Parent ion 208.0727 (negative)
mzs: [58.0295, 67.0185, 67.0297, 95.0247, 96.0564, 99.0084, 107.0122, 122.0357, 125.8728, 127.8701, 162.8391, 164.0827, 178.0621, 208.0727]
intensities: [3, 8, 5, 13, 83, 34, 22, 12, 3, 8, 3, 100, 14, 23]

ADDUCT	[M-H]-
FORMULA	C9H11N3O3
GROUPS	carboxylic acid; lactam; pyrazole
SMILES	Cn1cc(N2CC(C(=O)O)CC2=O)cn1
NAME	1-(1-methyl-1H-pyrazol-4-yl)-5-oxopyrrolidine-3-carboxylic acid
INSTRUMENT	Orbitrap ID-X
COLLISION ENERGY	NCE 30
